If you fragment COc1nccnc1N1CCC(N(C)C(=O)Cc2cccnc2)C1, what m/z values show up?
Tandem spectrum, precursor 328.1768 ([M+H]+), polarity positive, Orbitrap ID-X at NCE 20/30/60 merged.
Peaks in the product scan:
major [above 30% of base peak]: 92.0491 [C6H6N+] 138.0658 [C6H8N3O+] 178.0974 [C9H12N3O+] 209.1397 [C10H17N4O+] 328.1769 [C17H22N5O2+]
moderate [5-30%]: 84.0805 [C5H10N+] 120.0441 [C7H6NO+] 191.1179 [C11H15N2O+]
